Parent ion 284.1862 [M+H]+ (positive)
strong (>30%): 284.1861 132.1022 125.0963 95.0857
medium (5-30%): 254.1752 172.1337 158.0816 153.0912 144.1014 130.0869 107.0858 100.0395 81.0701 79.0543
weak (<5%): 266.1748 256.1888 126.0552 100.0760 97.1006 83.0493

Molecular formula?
C15H25NO4
Looking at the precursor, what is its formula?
C15H26NO4+
Identify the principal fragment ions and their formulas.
254.1752 C14H24NO3+, 158.0816 C7H12NO3+, 132.1022 C6H14NO2+, 125.0963 C8H13O+, 107.0858 C8H11+, 100.0395 C4H6NO2+, 95.0857 C7H11+, 81.0701 C6H9+
What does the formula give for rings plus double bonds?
4
Proper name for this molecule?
(3R,4S)-1-(4-cyclopropyloxane-4-carbonyl)-3,4-dimethoxypyrrolidine
What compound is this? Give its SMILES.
C1COCCC1(C(=O)N1CC(OC)C(OC)C1)C1CC1
Instrument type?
Bruker timsTOF Pro 2
CE:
20 eV
CCS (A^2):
163.6
